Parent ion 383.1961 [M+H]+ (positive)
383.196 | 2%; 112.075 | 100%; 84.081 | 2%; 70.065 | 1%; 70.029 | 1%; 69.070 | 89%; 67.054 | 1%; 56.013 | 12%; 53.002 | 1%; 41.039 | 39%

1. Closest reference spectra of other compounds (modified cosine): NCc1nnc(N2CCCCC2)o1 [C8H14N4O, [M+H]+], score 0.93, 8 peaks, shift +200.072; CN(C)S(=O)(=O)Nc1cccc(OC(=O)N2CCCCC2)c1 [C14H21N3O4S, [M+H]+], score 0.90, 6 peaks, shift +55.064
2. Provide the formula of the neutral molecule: C22H26N2O4
3. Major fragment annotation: 112.075 C6H10NO+, 69.070 C5H9+, 56.013 C2H2NO+, 41.039 C3H5+
4. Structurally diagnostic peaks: 84.081 = tetrahydropyridinium (piperidine type)
5. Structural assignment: O=C(Oc1cccc2c(OC(=O)N3CCCCC3)cccc12)N1CCCCC1
6. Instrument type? Orbitrap ID-X, MSn scans merged into one pseudo-MS2
7. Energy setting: merged NCE 20/30/40/60
